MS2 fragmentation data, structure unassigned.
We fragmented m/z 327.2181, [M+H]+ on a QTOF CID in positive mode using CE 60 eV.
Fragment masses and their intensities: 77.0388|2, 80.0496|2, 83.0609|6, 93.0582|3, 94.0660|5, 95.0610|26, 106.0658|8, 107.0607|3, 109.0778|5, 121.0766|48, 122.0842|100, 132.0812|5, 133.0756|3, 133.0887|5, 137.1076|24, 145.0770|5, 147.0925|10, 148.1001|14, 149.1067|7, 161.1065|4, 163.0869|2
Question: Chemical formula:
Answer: C19H26N4O
Question: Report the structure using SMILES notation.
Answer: CC(=O)N1CCCc2cc(NCc3c[nH]nc3C(C)(C)C)ccc21
